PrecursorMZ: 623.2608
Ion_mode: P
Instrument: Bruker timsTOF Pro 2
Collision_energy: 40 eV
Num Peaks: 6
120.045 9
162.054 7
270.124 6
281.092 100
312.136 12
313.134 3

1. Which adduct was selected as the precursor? [2M+H]+
2. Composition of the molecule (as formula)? C17H17N3O3
3. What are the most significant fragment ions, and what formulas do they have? 312.136 C17H18N3O3+, 281.092 C16H13N2O3+, 270.124 C15H16N3O2+, 162.054 C9H8NO2+, 120.045 C7H6NO+
4. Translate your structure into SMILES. CNC(=O)c1ccc(NC(=O)c2ccc(NC(C)=O)cc2)cc1
